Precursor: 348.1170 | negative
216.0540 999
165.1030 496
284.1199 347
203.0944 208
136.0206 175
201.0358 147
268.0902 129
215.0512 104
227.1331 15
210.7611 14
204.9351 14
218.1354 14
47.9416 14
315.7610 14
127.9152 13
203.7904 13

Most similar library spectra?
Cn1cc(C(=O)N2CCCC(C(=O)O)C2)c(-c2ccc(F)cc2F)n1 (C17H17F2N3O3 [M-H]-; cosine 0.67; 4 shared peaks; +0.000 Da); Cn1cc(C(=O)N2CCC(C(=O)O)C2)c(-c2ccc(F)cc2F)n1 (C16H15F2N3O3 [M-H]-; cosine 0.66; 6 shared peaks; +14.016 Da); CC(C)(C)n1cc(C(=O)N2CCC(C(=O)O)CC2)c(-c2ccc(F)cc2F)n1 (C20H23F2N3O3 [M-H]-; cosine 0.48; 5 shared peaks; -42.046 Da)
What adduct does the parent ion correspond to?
[M-H]-
Formulas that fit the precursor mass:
C8H19F3N7O3P (+1.1 ppm), C17H17F2N3O3 (+1.4 ppm), C14H22Cl2FN5 (+1.9 ppm), C14H24ClF4NS (-3.3 ppm), C12H15F4N7O (-9.0 ppm); 77 CHNOPSFCl formulas within 10 ppm
Which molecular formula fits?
C17H17F2N3O3
Product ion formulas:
284.1199 C16H15FN3O-
What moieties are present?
carboxylic acid, amide, benzene ring, piperidine, pyrazole, aryl fluoride
SMILES:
Cn1cc(C(=O)N2CCC(C(=O)O)CC2)c(-c2ccc(F)cc2F)n1
Which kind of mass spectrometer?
Bruker timsTOF Pro 2
Energy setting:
40 eV
CCS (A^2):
190.7
